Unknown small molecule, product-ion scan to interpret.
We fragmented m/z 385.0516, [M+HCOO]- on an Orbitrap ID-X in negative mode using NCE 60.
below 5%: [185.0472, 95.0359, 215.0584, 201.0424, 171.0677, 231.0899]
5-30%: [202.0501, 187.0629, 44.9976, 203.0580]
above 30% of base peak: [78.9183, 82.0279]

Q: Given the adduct [M+HCOO]-, what is the neutral mass? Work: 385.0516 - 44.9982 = 340.0534 Da.
The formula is C13H17BrN4O2 (-0.3 ppm, RDBE 7).
Assigned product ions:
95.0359 C3H3N4-, loss of C11H15BrO4
82.0279 C2H2N4-, loss of C12H16BrO4
78.9183 Br-, loss of C14H18N4O4; bromide
Everything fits CCOc1cc(CNc2ncn[nH]2)cc(Br)c1OCC, a C13H17BrN4O2 molecule.
